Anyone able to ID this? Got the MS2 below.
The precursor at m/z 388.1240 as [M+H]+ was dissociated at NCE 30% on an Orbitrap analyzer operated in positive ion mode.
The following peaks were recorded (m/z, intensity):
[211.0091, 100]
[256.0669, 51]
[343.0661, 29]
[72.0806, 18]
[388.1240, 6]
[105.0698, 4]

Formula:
C20H22ClN3OS
Functional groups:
amide; tertiary amine; benzene ring; thiazole; aryl chloride
Molecular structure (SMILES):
C(=O)(CCc1ccccc1)N(CCN(C)C)c1nc2c(Cl)cccc2s1
